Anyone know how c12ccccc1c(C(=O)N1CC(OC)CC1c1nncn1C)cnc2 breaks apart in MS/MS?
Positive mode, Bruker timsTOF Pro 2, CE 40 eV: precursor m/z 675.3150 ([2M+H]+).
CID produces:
156.0452/185 = C10H6NO+
239.0929/58
255.1123/96 = C15H15N2O2+
338.1617/1000 = C18H20N5O2+
